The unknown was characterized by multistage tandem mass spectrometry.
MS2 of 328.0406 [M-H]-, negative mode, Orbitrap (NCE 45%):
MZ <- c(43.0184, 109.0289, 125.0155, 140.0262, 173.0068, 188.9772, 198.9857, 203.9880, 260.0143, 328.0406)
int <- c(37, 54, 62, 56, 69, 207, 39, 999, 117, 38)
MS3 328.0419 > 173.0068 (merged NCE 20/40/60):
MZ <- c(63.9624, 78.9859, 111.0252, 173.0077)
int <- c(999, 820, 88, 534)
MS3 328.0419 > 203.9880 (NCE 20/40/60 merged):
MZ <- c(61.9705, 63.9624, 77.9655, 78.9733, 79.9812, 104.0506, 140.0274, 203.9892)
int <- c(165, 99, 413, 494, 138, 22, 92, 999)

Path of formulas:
C14H15ClNO4S- -(C7H8O2)-> C7H7ClNO2S-
formula	C14H16ClNO4S
smiles	Cc1c(Cl)cccc1S(=O)(=O)NCCC(O)c1ccco1
